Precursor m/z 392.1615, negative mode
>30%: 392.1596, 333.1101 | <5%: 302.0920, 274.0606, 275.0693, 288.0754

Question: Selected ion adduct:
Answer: [M-H]-
Question: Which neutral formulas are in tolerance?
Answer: C22H23N3O4 (-0.2 ppm), C20H25F2N3OS (+0.3 ppm), C12H29F2N5O3S2 (+2.0 ppm); 48 CHNOPSFCl formulas within 5 ppm
Question: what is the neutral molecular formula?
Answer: C22H23N3O4
Question: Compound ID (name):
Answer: Erlotinib
Question: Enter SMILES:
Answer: C#Cc1cccc(Nc2ncnc3cc(OCCOC)c(OCCOC)cc23)c1
Question: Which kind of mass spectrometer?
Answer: Orbitrap ID-X
Question: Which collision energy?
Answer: 20% (normalized)
